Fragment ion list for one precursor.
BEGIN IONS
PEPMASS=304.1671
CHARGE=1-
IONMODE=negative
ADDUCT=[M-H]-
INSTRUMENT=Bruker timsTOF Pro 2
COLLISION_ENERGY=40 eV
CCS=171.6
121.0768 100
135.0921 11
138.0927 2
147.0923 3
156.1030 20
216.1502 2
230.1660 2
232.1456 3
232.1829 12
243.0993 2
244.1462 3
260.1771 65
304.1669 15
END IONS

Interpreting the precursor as [M-H]- gives M = 304.1671 + 1.0073, i.e. 305.1744 Da.
The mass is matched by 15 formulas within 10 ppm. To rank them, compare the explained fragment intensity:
C16H23N3O3 +1.4 ppm, 93%
C10H24N7O2P +4.8 ppm, 86%
C13H24FN3O4 -2.3 ppm, 61%
C9H20FN9O2 +6.5 ppm, 60%
Note: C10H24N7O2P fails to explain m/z 232.1829, but C16H23N3O3 accounts for it as C14H22N3-.
Fragment-based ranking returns C16H23N3O3; error = +1.4 ppm, RDBE = 7.
Subformula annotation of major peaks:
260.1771 C15H22N3O-, loss of carbon dioxide (CO2)
244.1462 C14H18N3O-, loss of acetic acid (C2H4O2)
232.1829 C14H22N3-, loss of C2O3
156.1030 C8H14NO2-, loss of C8H8N2O
121.0768 C7H9N2-, loss of C9H13NO3
Fragment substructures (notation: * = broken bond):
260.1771 *CCC1CCCN(C(=O)c2nc(C)c(C)nc2C)C1
244.1462 *CC1CCCN(C(=O)c2nc(C)c(C)nc2C)C1
156.1030 *N1CCCC(CCC(=O)O)C1
121.0768 *c1nc(C)c(C)nc1C
Output: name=3-[1-(3,5,6-trimethylpyrazine-2-carbonyl)piperidin-3-yl]propanoic acid; formula=C16H23N3O3; smiles=Cc1nc(C)c(C(=O)N2CCCC(CCC(=O)O)C2)nc1C
